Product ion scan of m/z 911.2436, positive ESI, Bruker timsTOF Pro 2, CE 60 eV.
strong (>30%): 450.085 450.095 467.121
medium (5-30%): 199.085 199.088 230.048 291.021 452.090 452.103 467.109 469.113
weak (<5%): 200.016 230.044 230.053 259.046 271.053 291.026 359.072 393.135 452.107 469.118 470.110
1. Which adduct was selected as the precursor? [2M+Na]+
2. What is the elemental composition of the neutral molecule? C21H24N4O3S2
3. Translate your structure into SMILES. COCCn1c(SCC(=O)Nc2sc3c(c2C(N)=O)CCCC3)nc2ccccc21
